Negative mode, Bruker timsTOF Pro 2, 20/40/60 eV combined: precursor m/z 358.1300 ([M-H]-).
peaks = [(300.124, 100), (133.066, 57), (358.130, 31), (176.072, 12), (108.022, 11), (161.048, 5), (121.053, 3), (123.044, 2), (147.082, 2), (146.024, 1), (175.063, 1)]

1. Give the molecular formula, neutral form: C19H21NO6
2. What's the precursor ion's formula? C19H20NO6-
3. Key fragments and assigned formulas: 300.124 C17H18NO4-; 176.072 C10H10NO2-; 133.066 C9H9O-
4. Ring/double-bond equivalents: 10
5. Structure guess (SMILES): COc1ccc(OC(C)C(=O)Nc2ccc(OCC(=O)O)cc2C)cc1
6. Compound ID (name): 2-{4-[2-(4-methoxyphenoxy)propanamido]-3-methylphenoxy}acetic acid
